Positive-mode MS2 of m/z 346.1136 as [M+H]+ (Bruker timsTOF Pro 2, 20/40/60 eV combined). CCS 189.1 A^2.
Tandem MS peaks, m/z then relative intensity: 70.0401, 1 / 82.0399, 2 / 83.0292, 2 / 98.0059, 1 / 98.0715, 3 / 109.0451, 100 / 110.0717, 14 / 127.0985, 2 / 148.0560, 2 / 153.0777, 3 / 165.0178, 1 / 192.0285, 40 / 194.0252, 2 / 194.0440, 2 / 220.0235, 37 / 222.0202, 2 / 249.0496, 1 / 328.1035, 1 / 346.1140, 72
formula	C16H16FN5OS
smiles	CCn1cnnc1CNC(=O)c1cnc(Cc2ccc(F)cc2)s1
